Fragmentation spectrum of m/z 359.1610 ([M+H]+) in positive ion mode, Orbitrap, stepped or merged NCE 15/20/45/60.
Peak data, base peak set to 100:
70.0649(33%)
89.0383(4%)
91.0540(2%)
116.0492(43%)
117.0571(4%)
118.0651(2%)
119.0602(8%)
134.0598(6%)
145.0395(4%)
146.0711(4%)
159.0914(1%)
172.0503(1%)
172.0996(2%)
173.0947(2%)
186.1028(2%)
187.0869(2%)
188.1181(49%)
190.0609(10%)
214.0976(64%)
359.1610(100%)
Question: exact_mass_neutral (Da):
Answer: 358.1542
Question: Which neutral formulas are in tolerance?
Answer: C14H25F3N2O3S (-0.2 ppm), C20H18N6O (-1.4 ppm), C14H23ClF4N4 (-2.8 ppm), C17H19FN6O2 (-4.5 ppm); 35 CHNOPSFCl formulas within 5 ppm
Question: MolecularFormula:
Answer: C20H18N6O
Question: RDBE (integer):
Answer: 15
Question: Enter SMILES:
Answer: c1(-n2cnc(C)c2C)ccc(NC(=O)c2cc(-c3ccccn3)n[nH]2)cc1
